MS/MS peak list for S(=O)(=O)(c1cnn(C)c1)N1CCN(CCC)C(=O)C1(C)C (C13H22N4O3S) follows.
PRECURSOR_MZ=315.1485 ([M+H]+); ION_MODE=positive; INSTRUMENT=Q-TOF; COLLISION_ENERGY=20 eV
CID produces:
Mass = 86.0958; 153.1387; 154.1233; 199.1225; 233.0954; 287.1569; 315.1515
Relative = 93; 89; 33; 4; 28; 100; 64
assignment = C5H12N+; C9H17N2+; C9H16NO+; -; C9H17N2O3S+; C12H23N4O2S+; C13H23N4O3S+
